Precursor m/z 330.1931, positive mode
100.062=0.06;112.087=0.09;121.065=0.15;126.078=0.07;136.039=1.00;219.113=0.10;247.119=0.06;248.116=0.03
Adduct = [M+H]+
Formula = C17H23N5O2
Fragments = 219.113 C12H15N2O2+
Smiles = n1cc(C(=O)N2CCCCC2c2nncn2CCC)ccc1OC
Instrument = Orbitrap ID-X
Collision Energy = 30% (normalized)
